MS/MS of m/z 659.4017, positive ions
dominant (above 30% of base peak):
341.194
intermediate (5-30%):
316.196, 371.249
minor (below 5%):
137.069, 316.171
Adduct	[2M+Na]+
Neutral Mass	318.2056
Formula	C17H26N4O2
Smiles	O=C1CCCN1C1CCCN(Cc2cnc3n2CCOC3)CC1
Instrument	Bruker timsTOF Pro 2
Collision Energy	60 eV
Ccs	246.9
